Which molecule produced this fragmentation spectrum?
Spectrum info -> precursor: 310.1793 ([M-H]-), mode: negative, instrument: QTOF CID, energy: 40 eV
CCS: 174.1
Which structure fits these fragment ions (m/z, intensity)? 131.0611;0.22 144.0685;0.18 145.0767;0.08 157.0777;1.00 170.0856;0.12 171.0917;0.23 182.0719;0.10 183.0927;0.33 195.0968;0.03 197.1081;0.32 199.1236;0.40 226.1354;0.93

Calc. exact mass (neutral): 311.1858
Elemental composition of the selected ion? C16H20N7-
What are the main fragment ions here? 226.1354 C14H16N3-, 199.1236 C13H15N2-, 157.0777 C10H9N2-
Looking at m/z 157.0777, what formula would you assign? C10H9N2-
Product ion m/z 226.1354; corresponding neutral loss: C2H4N4
Which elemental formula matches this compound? C16H21N7
Hydrogen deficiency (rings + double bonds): 10
Please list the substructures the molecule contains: tertiary amine, benzene ring, piperidine, imidazole
Output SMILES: Cc1ccc2[nH]c(C3CCCN(Cc4nnnn4C)C3)nc2c1
